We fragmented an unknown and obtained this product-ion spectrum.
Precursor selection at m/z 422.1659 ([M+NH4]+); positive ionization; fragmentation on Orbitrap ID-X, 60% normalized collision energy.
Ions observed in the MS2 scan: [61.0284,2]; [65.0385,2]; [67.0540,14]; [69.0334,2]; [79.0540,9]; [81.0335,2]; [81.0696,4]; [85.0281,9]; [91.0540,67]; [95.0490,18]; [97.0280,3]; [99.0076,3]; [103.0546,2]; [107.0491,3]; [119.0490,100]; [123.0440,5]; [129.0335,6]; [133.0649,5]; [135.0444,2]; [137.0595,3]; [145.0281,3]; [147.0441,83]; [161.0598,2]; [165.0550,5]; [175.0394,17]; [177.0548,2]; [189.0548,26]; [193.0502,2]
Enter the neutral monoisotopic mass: 404.1319. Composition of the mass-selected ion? C17H28NO11+. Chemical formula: C17H24O11. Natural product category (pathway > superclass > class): Terpenoids; Monoterpenoids. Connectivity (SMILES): O1C(CO)C(O)C(O)C(O)C1OC1OC=C(C(=O)OC)C2C=CC(O)(CO)C12. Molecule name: Gardenoside. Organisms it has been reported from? Gardenia jasminoides, Galium mollugo, Catunaregam nilotica, Tocoyena formosa and 3 more.
